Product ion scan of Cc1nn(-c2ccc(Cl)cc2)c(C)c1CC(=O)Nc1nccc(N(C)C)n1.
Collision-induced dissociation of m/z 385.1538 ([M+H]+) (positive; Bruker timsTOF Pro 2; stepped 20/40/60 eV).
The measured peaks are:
	93.0449  4 C5H5N2+
	122.0714  10 C6H8N3+
	139.0982  100 C6H11N4+
	140.0974  9
	143.0732  7
	151.0982  5 C7H11N4+
	178.0420  6
	219.0687  27 C12H12ClN2+
	247.0634  12 C13H12ClN2O+
	385.1545  58 C19H22ClN6O+
CCS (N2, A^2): 199.2
